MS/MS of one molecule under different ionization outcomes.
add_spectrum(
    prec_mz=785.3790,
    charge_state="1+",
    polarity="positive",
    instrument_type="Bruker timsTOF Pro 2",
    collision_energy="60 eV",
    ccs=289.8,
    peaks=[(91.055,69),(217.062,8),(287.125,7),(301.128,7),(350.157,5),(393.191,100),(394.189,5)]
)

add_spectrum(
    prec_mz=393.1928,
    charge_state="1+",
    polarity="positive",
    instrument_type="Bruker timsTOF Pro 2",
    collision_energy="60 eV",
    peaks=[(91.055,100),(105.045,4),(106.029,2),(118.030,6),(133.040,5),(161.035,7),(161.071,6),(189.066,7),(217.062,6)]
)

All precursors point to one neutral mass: 392.1859 from 785.3790 as [2M+H]+, 392.1855 from 393.1928 as [M+H]+.
1. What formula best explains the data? C22H24N4O3
2. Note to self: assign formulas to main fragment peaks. from the [M+H]+ precursor, 217.062 C11H9N2O3+; 189.066 C10H9N2O2+; 161.071 C9H9N2O+; 161.035 C8H5N2O2+; 91.055 C7H7+
3. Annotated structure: CCn1c(=O)[nH]c2cc(C(=O)N3CCN(Cc4ccccc4)CC3)ccc2c1=O
